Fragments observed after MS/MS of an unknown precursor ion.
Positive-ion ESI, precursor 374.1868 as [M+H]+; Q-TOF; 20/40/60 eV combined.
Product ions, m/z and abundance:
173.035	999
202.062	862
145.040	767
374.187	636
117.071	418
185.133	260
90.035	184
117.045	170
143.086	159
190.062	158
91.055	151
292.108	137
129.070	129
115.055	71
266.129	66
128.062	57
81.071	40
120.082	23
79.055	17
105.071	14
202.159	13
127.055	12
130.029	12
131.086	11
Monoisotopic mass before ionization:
373.1790
Peak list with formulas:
202.062 C10H8N3O2+; 190.062 C9H8N3O2+; 185.133 C14H17+; 173.035 C9H5N2O2+; 145.040 C8H5N2O+; 143.086 C11H11+; 117.071 C9H9+; 117.045 C7H5N2+
m/z 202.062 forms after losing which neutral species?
C13H16
Q: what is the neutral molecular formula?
C23H23N3O2
Which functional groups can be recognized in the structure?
amide, benzene ring, pyrrolidine
Structure, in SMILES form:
O=C(c1n[nH]c(=O)c2ccccc12)N1CC(c2ccccc2)C2CCCCC21
